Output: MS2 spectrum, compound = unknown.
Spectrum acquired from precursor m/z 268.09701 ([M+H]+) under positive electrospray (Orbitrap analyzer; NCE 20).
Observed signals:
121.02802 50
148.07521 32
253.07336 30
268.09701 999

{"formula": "C16H13NO3", "class": "Flavonoids / O-methylated flavonoids", "name": "2-(2-amino-3-methoxyphenyl)-4H-1-benzopyran-4-one", "smiles": "COc1cccc(-c2cc(=O)c3ccccc3o2)c1N"}
